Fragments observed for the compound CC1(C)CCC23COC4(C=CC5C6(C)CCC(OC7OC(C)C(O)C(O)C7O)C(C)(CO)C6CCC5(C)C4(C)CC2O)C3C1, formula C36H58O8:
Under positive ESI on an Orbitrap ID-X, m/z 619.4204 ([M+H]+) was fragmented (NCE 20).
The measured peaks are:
MID-SIZE PEAKS, 5-30% at m/z 75.0437,187.1475,201.1640,205.1589,215.1792,233.1894,379.3016,389.3194,397.3093,425.3418.
BIG PEAKS, 30-100% at m/z 407.3315,419.3306,437.3415,455.3519.
